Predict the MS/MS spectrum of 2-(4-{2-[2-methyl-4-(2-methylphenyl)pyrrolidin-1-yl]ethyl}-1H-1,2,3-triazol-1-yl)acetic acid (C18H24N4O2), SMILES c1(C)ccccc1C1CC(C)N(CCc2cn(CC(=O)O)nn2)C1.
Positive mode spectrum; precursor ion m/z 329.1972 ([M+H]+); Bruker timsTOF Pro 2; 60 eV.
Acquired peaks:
BIG PEAKS (>30%): [105.070	117.070	129.070	131.082	144.092]
MID-SIZE PEAKS (5-30%): [91.055	115.055	119.086	128.063	130.078	145.100	159.117]
Ion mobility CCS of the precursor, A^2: 183.2
